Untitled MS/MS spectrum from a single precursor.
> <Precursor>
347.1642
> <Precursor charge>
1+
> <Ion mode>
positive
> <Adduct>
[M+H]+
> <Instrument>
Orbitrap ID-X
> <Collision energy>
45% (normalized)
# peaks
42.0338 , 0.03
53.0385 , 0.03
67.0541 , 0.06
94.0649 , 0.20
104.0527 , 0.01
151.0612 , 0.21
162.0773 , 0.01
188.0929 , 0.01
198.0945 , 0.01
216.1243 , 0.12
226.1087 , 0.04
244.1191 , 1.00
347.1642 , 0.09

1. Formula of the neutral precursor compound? C16H22N6OS
2. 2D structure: Cn1ncc2c(N3CCCC(C(=O)N4CCSCC4)C3)ncnc21
